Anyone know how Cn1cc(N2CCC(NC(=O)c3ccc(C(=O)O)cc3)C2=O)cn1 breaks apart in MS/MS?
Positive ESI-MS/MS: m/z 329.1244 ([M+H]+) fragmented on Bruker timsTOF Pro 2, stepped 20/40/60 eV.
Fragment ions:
[93.034,3%] "C6H5O+"
[95.061,3%] "C5H7N2+"
[108.057,4%] "C5H6N3+"
[110.072,5%] "C5H8N3+"
[121.029,27%] "C7H5O2+"
[122.072,2%] "C6H8N3+"
[136.051,4%] "C6H6N3O+"
[136.087,3%] "C7H10N3+"
[149.025,100%] "C8H5O3+"
[164.083,88%] "C8H10N3O+"
[311.114,5%] "C16H15N4O3+"
[329.126,34%] "C16H17N4O4+"
